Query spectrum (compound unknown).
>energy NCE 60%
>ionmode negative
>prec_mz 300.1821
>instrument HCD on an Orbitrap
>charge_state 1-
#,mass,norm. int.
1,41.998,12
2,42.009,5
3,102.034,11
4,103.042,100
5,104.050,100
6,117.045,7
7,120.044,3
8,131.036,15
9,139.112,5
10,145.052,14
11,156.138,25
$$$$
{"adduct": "[M-H]-", "precursor_ion": "C16H22N5O-", "fragments": "120.044 C7H6NO-; 104.050 C7H6N-; 103.042 C7H5N-; 102.034 C7H4N-; 41.998 CNO-", "diagnostic_ions": "41.998 = cyanate", "formula": "C16H23N5O", "rdbe": "8", "groups": "amide; benzene ring", "smiles": "CC(CC(=O)Nc1ccccc1-c1nn[nH]n1)CC(C)(C)C", "name": "3,5,5-trimethyl-N-[2-(1H-tetraazol-5-yl)phenyl]hexanamide"}
